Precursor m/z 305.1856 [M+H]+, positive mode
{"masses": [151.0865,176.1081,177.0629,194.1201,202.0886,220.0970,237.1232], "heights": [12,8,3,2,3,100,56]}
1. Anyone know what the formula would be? C17H24N2O3
2. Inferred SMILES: CCC(OC1CCCC1)C(=O)Nc1cc(C(N)=O)ccc1C
3. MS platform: Bruker timsTOF Pro 2
4. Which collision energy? 20 eV
5. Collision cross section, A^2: 181.3
